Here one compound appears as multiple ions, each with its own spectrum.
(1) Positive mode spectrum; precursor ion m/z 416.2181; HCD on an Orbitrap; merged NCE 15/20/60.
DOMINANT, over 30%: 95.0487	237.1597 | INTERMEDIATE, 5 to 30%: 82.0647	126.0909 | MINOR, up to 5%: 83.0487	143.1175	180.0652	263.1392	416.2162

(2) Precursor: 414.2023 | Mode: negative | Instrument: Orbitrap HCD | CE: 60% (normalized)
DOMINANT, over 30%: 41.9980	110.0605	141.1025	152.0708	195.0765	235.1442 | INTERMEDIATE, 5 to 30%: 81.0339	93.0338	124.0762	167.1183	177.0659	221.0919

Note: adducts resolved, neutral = 415.2108 from 416.2181 as [M+H]+; 415.2096 from 414.2023 as [M-H]-.
Formula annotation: C22H29N3O5
Which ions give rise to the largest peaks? from the [M+H]+ precursor, 263.1392 C14H19N2O3+, 237.1597 C13H21N2O2+, 126.0909 C7H12NO+, 95.0487 C6H7O+, 82.0647 C5H8N+
Inferred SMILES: COC(=O)c1c(C)[nH]c(C(=O)N2CCC(CC(=O)NCc3ccc(C)o3)CC2)c1C
